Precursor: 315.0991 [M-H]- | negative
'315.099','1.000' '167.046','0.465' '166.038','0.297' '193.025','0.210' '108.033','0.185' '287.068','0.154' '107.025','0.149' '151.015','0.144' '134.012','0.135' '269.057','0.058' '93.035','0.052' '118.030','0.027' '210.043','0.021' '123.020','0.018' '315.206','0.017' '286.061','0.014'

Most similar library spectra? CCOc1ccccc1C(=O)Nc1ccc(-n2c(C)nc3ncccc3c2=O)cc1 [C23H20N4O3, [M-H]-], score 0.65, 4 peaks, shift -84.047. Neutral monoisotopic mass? 316.1059. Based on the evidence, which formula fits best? C16H16N2O5. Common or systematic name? methyl 5-(2-ethoxybenzamido)-6-oxo-1,6-dihydropyridine-3-carboxylate. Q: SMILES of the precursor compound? CCOc1ccccc1C(=O)Nc1cc(C(=O)OC)c[nH]c1=O. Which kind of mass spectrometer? Bruker timsTOF Pro 2. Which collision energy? 20/40/60 eV combined. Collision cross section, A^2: 177.1.
